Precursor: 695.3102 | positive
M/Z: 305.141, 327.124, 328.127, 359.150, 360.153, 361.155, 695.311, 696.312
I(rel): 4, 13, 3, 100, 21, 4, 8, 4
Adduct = [2M+Na]+
Formula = C16H21FN4O3
Precursor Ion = C32H42F2N8NaO6+
Smiles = CCC(NC(=O)c1nc(C)n(-c2ccc(F)cc2)n1)C(OC)OC
Instrument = Bruker timsTOF Pro 2
Collision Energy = stepped 20/40/60 eV
Ccs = 271.3
